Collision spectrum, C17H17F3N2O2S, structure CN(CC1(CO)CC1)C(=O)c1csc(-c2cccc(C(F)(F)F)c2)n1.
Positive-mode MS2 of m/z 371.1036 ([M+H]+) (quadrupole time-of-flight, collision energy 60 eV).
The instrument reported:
m/z 84.9756=59; 145.0267=49 [C7H4F3+]; 159.0141=46 [C9H5NS+]; 184.0375=322; 188.9984=65; 196.0375=103; 200.9989=92; 208.0036=199; 228.0098=1000 [C10H5F3NS+]; 256.0048=769 [C11H5F3NOS+]; 269.0365=47 [C12H8F3N2S+]; 274.0154=42.
Ion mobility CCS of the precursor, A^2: 185.1
